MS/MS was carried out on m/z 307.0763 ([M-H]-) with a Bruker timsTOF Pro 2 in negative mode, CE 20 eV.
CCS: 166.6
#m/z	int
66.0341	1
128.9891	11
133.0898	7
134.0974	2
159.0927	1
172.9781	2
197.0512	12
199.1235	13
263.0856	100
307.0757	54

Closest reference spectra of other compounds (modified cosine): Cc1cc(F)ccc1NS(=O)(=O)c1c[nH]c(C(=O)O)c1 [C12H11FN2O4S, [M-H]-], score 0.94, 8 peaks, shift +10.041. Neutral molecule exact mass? 308.0831. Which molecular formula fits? C14H16N2O4S. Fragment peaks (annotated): 263.0856 C13H15N2O2S-, 197.0512 C9H11NO2S-, 133.0898 C9H11N-, 128.9891 C4H3NO2S-. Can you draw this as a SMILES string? CC(C)c1cccc(NS(=O)(=O)c2c[nH]c(C(=O)O)c2)c1.
